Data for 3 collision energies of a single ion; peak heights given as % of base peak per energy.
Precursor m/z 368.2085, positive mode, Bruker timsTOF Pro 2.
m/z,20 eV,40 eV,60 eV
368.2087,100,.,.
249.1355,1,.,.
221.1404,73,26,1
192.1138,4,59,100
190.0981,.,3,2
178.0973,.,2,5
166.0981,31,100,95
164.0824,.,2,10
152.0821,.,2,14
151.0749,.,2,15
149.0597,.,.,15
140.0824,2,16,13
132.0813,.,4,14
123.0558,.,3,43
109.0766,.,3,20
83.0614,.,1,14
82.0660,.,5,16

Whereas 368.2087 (C20H26N5O2+) is the most intense fragment under gentle conditions, 192.1138 (C10H14N3O+) prevails under harsh ones.
Question: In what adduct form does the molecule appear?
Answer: [M+H]+
Question: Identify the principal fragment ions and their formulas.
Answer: 221.1404 C11H17N4O+, 192.1138 C10H14N3O+, 166.0981 C8H12N3O+, 152.0821 C7H10N3O+, 140.0824 C6H10N3O+, 132.0813 C9H10N+, 123.0558 C6H7N2O+, 109.0766 C6H9N2+
Question: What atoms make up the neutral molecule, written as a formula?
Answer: C20H25N5O2
Question: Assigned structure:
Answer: COc1cc(C)nc(N2CCN(CC(=O)N3CCc4ccccc43)CC2)n1
